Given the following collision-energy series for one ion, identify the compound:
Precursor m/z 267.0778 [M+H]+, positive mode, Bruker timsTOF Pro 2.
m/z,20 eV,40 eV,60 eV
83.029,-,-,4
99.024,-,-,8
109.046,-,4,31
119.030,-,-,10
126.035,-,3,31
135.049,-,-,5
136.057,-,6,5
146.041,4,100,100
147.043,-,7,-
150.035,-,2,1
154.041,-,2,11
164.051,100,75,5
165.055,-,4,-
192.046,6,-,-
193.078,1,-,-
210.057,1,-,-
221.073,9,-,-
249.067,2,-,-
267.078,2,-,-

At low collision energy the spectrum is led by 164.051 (C9H7FNO+); at high energy, 146.041 (C9H5FN+) takes over.
{"formula": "C12H11FN2O4", "smiles": "O=C(O)CNC(=O)C1CC(=O)Nc2cc(F)ccc21"}
